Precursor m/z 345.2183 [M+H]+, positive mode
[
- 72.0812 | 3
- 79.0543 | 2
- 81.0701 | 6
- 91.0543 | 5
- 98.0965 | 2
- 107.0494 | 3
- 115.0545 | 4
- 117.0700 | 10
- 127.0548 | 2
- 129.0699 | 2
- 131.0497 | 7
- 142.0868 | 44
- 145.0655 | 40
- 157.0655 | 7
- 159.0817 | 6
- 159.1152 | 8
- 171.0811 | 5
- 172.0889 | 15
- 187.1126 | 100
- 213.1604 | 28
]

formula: C20H28N2O3
smiles: Cc1c(C(NC(=O)N2CC(C)C(CO)C2)C(C)C)oc2ccccc12
name: (3S,4S)-3-(hydroxymethyl)-4-methyl-N-[2-methyl-1-(3-methyl-1-benzofuran-2-yl)propyl]pyrrolidine-1-carboxamide
instrument: Bruker timsTOF Pro 2
collision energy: 20/40/60 eV combined
ccs: 268.3
